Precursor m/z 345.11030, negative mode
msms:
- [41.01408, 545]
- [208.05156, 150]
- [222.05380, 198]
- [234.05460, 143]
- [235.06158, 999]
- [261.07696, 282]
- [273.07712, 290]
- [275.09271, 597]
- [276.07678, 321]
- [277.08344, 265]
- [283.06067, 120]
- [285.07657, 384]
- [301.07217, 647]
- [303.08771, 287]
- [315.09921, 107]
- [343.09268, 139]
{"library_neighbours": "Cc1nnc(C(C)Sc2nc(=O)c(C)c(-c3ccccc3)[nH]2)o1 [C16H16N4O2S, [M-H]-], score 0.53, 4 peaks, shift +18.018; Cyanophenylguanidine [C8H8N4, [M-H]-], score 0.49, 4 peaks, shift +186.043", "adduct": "[M-H]-", "formula": "C18H14N6O2", "class": "Organoheterocyclic compounds / Pteridines and derivatives", "smiles": "Nc1nc(N)c2nc(-c3cccc(O)c3)c(-c3cccc(O)c3)nc2n1", "instrument": "Orbitrap ID-X", "collision_energy": "NCE 60%"}
